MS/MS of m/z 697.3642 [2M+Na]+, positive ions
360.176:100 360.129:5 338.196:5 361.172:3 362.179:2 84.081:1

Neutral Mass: 337.1865
Formula: C16H26F3NO3
Rdbe: 3
Smiles: O=C(CCCC1CCOCC1)N1CCCC(O)(C(F)(F)F)CC1
Name: 1-[4-hydroxy-4-(trifluoromethyl)azepan-1-yl]-4-(oxan-4-yl)butan-1-one
Instrument: Bruker timsTOF Pro 2
Collision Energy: 60 eV
Ccs: 240.5
